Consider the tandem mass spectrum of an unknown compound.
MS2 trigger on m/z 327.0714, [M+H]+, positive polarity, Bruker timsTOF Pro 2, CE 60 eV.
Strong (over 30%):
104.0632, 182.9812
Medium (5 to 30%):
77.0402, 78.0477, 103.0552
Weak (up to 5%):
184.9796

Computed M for [M+H]+: 327.0714 - 1.0073 = 326.0641
Allowing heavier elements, C14H19BrN2O2 fits at +3.5 ppm (RDBE 6).
Working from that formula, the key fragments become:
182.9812 C8H8Br+, loss of C6H12N2O2
104.0632 C8H8+, loss of C6H12BrN2O2
103.0552 C8H7+, loss of C6H13BrN2O2
78.0477 C6H6+, loss of C8H14BrN2O2
77.0402 C6H5+, loss of C8H15BrN2O2; phenyl
Annotated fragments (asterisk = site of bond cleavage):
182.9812 *Cc1ccc(C)cc1Br
104.0632 *Cc1ccc(C)cc1*
103.0552 *Cc1ccc(C)cc1*
We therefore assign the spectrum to COC1CC(C(N)=O)N(Cc2ccc(C)cc2Br)C1, a compound of formula C14H19BrN2O2.
